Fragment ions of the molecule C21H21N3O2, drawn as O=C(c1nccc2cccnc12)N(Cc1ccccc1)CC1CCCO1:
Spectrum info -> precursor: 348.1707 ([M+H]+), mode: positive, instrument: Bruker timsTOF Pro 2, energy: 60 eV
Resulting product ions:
65.0389 = 4 (C5H5+) / 91.0547 = 100 (C7H7+) / 102.0342 = 6 (C7H4N+) / 129.0453 = 31 (C8H5N2+) / 131.0609 = 4 (C8H7N2+)
